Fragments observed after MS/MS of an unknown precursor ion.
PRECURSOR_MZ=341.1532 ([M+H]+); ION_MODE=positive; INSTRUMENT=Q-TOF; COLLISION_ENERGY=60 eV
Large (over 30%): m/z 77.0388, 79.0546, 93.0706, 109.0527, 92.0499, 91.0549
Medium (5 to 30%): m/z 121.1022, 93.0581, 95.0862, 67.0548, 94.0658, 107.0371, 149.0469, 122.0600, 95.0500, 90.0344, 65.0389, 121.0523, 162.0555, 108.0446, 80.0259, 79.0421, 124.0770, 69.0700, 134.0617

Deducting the [M+H]+ adduct from the precursor gives 341.1532 - 1.0073 = 340.1459 Da.
For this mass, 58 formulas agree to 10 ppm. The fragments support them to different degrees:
C14H18F2N6O2 0.0 ppm, 100%
C16H24N2O4S +0.7 ppm, 100%
C17H17FN6O +3.3 ppm, 100%
In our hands C16H24N2O4S and C14H18F2N6O2 covered the product ions equally; we went with C16H24N2O4S (+0.7 ppm, RDBE 6).
Which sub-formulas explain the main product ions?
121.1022 C9H13+, loss of C7H12N2O4S
109.0527 C6H7NO+, loss of C10H18NO3S
95.0862 C7H11+, loss of C9H14N2O4S
93.0706 C7H9+, loss of C9H16N2O4S
93.0581 C6H7N+, loss of C10H18NO4S
92.0499 C6H6N+, loss of C10H19NO4S
91.0549 C7H7+, loss of C9H18N2O4S
79.0546 C6H7+, loss of C10H18N2O4S
77.0388 C6H5+, loss of C10H20N2O4S; phenyl
Bond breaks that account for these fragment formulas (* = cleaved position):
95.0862 *CC1CCCCC1
What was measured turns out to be COc1ccc(S(N)(=O)=O)cc1NC(=O)CCC1CCCCC1, i.e. C16H24N2O4S.
